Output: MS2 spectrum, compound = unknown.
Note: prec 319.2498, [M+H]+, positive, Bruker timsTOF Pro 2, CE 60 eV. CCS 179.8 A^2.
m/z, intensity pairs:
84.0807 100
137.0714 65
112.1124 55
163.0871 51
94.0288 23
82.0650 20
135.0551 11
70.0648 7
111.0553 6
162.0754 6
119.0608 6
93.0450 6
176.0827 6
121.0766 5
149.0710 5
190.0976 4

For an [M+H]+ ion, the uncharged species has mass 319.2498 - 1.0073 = 318.2425 Da.
The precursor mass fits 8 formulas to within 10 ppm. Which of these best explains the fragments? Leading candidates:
C18H30N4O +1.8 ppm, 98%
C15H31FN4O2 -1.8 ppm, 48%
C16H35N2O2P -3.4 ppm, 50%
C11H27FN10 +6.6 ppm, 55%
C15H34N4OS -8.8 ppm, 48%
Annotation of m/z 176.0827 as C9H10N3O+ requires C18H30N4O; C11H27FN10 cannot supply it.
The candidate C18H30N4O wins on explained fragment intensity; error +1.8 ppm, RDBE 6.
Reading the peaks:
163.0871 C9H11N2O+, loss of C9H20N2
137.0714 C7H9N2O+, loss of C11H22N2
112.1124 C7H14N+, loss of C11H17N3O
94.0288 C5H4NO+, loss of C13H27N3
84.0807 C5H10N+, loss of C13H21N3O
Cleaved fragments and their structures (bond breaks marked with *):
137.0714 *N(*)c1cccc(OCC)n1
112.1124 *CCC1CCCN1C
94.0288 *Oc1cccc(*)n1
84.0807 *C1CCCN1C
Assigned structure CCOc1cccc(N2CCN(CCC3CCCN3C)CC2)n1; molecular formula C18H30N4O.
Stereo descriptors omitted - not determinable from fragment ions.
